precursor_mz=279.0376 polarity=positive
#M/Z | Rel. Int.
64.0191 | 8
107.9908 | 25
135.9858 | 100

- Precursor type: [M+H]+
- Anyone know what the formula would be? C11H10N4OS2
- SMILES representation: CCCc1nnc(NC(=O)c2sccc2C#N)s1
- Instrument: Bruker timsTOF Pro 2
- Which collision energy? 60 eV
- Collision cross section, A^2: 161.4
